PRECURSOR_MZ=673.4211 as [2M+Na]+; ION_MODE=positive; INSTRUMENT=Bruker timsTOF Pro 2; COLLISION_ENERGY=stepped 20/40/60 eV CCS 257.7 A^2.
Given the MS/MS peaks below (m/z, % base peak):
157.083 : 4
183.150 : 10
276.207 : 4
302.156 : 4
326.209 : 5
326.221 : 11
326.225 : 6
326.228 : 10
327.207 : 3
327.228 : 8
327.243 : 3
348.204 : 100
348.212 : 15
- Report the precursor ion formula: C40H54N6NaO2+
- Which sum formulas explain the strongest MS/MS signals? 348.204 C20H27N3NaO+, 183.150 C10H19N2O+
- Which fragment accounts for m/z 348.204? C20H27N3NaO+
- Predicted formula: C20H27N3O
- double_bond_equivalents: 9
- Substructures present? amide; tertiary amine; benzene ring; pyridine; piperazine
- Structure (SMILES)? Cc1cc(CN2CCN(C(=O)C(C)(C)C)CC2)c2ccccc2n1
